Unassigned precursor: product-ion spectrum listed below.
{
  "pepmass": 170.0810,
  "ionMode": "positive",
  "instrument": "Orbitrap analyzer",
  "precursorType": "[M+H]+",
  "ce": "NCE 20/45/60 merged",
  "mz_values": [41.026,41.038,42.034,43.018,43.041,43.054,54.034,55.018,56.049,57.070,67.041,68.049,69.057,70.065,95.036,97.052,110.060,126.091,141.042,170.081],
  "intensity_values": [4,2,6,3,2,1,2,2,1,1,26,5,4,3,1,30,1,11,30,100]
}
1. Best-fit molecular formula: C8H11NO3
2. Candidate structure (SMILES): CCCc1nc(C)c(C(=O)O)o1
